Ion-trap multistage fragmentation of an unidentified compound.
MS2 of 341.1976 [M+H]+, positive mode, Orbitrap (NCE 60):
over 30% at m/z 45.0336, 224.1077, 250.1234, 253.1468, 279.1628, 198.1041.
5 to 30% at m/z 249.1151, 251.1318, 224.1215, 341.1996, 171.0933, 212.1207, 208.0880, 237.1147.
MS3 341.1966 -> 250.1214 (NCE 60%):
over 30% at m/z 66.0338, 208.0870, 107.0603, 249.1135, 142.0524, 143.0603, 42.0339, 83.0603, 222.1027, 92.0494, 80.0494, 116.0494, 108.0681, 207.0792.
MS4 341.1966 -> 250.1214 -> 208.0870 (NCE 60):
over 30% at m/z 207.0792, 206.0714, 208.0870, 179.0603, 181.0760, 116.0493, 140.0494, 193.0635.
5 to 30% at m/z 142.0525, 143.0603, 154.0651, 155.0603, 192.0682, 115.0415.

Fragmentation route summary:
C19H25N4O2+ -(C4H11O2)-> C15H14N4+ -(C2H4N)-> C13H10N3+
1. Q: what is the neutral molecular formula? C19H24N4O2
2. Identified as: 2-(2-((2-ethyl-5-methyl-3-phenylpyrazolo[1,5-a]pyrimidin-7-yl)amino)ethoxy)ethanol
3. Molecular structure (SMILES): CCc1nn2c(NCCOCCO)cc(C)nc2c1-c1ccccc1
